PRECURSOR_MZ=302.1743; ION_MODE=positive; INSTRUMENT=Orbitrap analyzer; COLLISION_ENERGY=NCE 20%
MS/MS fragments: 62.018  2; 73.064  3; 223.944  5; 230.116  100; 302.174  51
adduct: [M+H]+
formula: C13H24ClN5O
fragments: 230.116 C9H17ClN5+, 73.064 C4H9O+
class: Aminotriazines
smiles: CCCCCCNc1nc(Cl)nc(NC(C)(C)CO)n1
name: 2-{[4-chloro-6-(hexylamino)-1,3,5-triazin-2-yl]amino}-2-methyl-1-propanol
